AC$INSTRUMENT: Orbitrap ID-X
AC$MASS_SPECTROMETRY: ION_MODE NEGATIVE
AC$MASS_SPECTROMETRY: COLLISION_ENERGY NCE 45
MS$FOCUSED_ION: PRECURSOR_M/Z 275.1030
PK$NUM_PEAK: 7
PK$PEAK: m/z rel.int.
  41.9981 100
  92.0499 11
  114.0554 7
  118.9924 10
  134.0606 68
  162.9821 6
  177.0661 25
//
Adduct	[M-H]-
Formula	C14H16N2O4
Diagnostic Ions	41.9981 = cyanate
Groups	carboxylic acid, amide, benzene ring
Smiles	CC(=O)Nc1ccc(C(=O)NCC2(C(=O)O)CC2)cc1
